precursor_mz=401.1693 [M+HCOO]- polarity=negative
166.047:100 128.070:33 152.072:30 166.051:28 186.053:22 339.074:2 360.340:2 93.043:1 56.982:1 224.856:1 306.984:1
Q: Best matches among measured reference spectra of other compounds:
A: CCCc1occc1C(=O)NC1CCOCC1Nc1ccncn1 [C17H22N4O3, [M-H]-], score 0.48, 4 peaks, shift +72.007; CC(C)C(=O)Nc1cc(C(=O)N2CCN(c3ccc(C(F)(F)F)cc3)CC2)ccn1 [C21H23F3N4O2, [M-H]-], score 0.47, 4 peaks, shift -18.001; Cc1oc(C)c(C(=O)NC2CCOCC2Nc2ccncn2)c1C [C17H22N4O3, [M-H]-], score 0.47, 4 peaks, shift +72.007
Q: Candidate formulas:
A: C18H23F3N2O2 (-0.2 ppm), C16H28N4OS2 (+1.8 ppm), C14H30FN2O3PS (+3.4 ppm), C16H25FN4O2S (+8.1 ppm); 56 CHNOPSFCl formulas within 10 ppm
Q: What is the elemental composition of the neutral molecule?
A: C18H23F3N2O2
Q: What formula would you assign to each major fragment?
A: 186.053 C9H7F3N-, 166.047 C9H6F2N-, 152.072 C8H10NO2-
Q: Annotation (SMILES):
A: O=C(NC1CCN(Cc2ccc(C(F)(F)F)cc2)C1)C1CCOCC1
Q: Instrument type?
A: Bruker timsTOF Pro 2
Q: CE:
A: 60 eV
Q: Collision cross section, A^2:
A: 208.8
